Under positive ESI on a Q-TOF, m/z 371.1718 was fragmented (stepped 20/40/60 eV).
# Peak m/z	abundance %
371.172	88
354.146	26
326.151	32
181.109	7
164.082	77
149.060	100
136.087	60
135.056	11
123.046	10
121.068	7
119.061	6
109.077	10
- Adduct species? [M+H]+
- Composition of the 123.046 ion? C7H7O2+
- Molecular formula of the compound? C19H22N4O4
- Structure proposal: Cn1ncc2c1CCN(C(=O)CCc1ccc3c(c1)OCCO3)C2C(N)=O
